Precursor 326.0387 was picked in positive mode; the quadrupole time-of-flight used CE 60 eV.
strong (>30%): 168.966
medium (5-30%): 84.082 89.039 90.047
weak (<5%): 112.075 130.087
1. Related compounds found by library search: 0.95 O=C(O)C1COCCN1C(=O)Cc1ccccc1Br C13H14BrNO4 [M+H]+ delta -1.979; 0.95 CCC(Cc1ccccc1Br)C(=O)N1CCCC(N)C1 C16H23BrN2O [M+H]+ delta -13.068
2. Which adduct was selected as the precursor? [M+H]+
3. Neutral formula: C14H16BrNO3
4. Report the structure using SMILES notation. CC1(C(=O)O)CCN(C(=O)Cc2ccccc2Br)C1
5. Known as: 1-[2-(2-bromophenyl)acetyl]-3-methylpyrrolidine-3-carboxylic acid
